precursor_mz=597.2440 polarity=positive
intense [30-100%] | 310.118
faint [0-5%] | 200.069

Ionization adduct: [2M+Na]+. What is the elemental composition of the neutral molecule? C15H17N3O3. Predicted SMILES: COc1ccccc1NC(=O)CCn1nc(C)ccc1=O. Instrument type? Bruker timsTOF Pro 2. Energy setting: stepped 20/40/60 eV. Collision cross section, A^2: 236.4.
